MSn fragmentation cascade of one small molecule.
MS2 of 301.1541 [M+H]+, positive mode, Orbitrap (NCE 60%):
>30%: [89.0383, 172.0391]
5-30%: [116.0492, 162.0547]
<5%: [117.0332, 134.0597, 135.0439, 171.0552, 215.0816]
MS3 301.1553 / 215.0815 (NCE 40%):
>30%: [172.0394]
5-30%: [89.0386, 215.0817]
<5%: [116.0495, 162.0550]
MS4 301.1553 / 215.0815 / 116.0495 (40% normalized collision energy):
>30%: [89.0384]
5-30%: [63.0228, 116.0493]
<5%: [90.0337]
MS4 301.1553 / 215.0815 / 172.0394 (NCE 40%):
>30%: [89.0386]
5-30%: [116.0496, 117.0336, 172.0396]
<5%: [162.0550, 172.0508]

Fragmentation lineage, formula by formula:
C17H21N2O3+, minus C5H10O gives C12H11N2O2+, minus C4H5NO2 gives C8H6N+
C17H21N2O3+, minus C5H10O gives C12H11N2O2+, minus C2H5N gives C10H6NO2+
- State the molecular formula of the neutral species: C17H20N2O3
- Suggested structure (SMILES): c1cc(-c2cnco2)ccc1C(=O)N1CCOCC1(C)CC
